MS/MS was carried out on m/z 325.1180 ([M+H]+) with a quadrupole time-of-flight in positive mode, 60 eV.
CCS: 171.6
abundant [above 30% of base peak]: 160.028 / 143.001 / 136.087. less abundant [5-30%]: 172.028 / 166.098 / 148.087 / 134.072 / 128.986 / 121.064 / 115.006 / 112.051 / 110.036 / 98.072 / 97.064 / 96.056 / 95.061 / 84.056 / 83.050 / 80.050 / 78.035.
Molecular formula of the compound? C13H17ClN6O2
Structure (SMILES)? COc1ncc(Cl)c(NCC2CCOC2c2nnc(C)[nH]2)n1
Compound: 5-chloro-2-methoxy-N-{[(2S,3S)-2-(5-methyl-4H-1,2,4-triazol-3-yl)oxolan-3-yl]methyl}pyrimidin-4-amine
